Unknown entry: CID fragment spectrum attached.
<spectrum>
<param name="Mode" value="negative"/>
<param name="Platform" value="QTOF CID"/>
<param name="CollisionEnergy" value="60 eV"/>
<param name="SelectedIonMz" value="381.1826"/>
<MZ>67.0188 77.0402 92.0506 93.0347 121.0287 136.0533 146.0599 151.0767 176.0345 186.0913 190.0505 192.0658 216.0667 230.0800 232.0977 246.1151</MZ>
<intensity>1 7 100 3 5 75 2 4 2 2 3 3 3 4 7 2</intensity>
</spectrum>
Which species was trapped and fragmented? [M-H]-. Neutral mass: 382.1893. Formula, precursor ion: C22H25N2O4-. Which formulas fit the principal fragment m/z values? 232.0977 C13H14NO3-, 136.0533 C8H8O2-, 92.0506 C6H6N-. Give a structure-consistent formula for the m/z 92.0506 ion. C6H6N-. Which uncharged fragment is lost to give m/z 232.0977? C9H11NO. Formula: C22H26N2O4. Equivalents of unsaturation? 11. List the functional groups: amide, methoxy, benzene ring, piperidine. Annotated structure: COc1cc(C(=O)N2CCC(C(=O)Nc3ccccc3)CC2)cc(OC)c1C. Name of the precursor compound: 1-(3,5-dimethoxy-4-methylbenzoyl)-N-phenylpiperidine-4-carboxamide.
